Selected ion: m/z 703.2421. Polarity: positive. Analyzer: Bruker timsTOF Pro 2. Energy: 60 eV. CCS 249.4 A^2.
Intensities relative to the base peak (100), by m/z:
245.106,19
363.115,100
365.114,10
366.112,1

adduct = [2M+Na]+
formula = C16H21FN2O3S
smiles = O=C(c1ccccc1F)N1CCCN(S(=O)(=O)CC2CC2)CC1
name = 1-cyclopropylmethanesulfonyl-4-(2-fluorobenzoyl)-1,4-diazepane
